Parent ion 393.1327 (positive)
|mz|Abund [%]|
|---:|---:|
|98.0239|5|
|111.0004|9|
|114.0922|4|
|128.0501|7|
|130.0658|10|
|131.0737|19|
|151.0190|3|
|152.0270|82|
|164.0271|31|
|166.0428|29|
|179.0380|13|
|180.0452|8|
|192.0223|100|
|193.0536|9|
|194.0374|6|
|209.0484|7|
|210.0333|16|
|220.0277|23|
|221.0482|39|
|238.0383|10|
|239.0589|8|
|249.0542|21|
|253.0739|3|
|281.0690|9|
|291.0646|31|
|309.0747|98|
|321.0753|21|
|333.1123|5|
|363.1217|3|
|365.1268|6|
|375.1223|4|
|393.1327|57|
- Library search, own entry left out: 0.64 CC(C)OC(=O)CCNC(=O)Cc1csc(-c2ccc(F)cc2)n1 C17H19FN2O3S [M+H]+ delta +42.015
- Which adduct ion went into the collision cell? [M+H]+
- Theoretical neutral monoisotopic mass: 392.1251
- Give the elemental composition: C18H21ClN4O4
- Give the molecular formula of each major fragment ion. 309.0747 C13H14ClN4O3+, 291.0646 C13H12ClN4O2+, 220.0277 C10H7ClN3O+
- What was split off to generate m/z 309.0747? C5H8O
- Give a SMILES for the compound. Cc1c(C(=O)N(CCC(=O)O)C2CCOCC2)nnn1-c1ccccc1Cl
- Which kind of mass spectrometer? Bruker timsTOF Pro 2
- Collision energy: stepped 20/40/60 eV
- Collision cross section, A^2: 191.9
